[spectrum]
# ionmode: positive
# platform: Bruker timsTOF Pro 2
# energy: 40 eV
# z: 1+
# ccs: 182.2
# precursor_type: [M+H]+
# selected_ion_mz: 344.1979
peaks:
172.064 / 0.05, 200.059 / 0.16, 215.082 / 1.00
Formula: C19H25N3O3
Smiles: CCN(CC1CCOC1)C(=O)c1ccn(-c2cc(C)ccc2OC)n1
Name: N-ethyl-1-(2-methoxy-5-methylphenyl)-N-[(oxolan-3-yl)methyl]-1H-pyrazole-3-carboxamide
